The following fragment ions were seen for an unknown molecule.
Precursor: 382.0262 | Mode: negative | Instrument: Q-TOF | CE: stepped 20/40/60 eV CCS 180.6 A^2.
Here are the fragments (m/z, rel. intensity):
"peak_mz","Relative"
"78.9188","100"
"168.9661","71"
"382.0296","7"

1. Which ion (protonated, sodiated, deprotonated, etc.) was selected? [M-H]-
2. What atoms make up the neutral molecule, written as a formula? C17H16BrF2NO2
3. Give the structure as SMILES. C(C)(NC(=O)Cc1ccc(Br)cc1)c1cccc(OC(F)F)c1
